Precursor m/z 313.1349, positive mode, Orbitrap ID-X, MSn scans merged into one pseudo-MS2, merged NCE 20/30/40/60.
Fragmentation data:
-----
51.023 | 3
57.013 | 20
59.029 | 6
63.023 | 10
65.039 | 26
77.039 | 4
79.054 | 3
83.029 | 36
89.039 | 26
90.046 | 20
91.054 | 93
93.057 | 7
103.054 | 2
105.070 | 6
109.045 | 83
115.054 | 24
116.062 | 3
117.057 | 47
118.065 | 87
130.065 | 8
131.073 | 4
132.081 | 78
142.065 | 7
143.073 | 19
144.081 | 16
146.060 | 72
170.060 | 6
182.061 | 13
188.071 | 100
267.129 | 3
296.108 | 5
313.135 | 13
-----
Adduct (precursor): [M+H]+. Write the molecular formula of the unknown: C18H17FN2O2. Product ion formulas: 188.071 C11H10NO2+; 146.060 C9H8NO+; 132.081 C9H10N+; 118.065 C8H8N+; 117.057 C8H7N+; 109.045 C7H6F+; 91.054 C7H7+; 89.039 C7H5+. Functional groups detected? carboxylic acid, secondary amine, benzene ring, indole, aryl fluoride. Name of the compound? N-(2-fluorobenzyl)tryptophan. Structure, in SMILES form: c1[nH]c2ccccc2c1CC(NCc1ccccc1F)C(=O)O.
